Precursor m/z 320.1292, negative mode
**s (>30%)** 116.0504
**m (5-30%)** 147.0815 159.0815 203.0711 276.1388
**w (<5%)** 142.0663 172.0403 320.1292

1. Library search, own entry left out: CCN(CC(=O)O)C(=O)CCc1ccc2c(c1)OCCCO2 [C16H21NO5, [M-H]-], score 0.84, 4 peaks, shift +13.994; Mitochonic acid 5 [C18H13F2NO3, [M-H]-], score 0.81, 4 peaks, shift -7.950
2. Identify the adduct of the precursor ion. [M-H]-
3. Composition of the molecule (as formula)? C20H19NO3
4. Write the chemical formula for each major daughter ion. 276.1388 C19H18NO-, 203.0711 C12H11O3-, 159.0815 C11H11O-, 147.0815 C10H11O-, 116.0504 C8H6N-
5. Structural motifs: carboxylic acid; ketone; benzene ring; indole
6. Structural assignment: C(CC(=O)c1ccc(C)cc1C)(C(=O)O)c1c[nH]c2ccccc12
7. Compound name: Auxinole
8. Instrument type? Orbitrap ID-X
9. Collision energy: NCE 15%
